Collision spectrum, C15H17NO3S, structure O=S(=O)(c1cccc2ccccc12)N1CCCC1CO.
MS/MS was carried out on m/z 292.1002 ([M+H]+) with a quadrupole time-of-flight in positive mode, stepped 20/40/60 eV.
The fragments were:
# over 30%
127.0554 [C10H7+]
# 5 to 30%
84.0818 [C5H10N+], 155.0612, 164.0387 [C5H10NO3S+], 191.0167 [C10H7O2S+], 220.0436 [C11H10NO2S+], 274.0901 [C15H16NO2S+], 292.1007 [C15H18NO3S+]
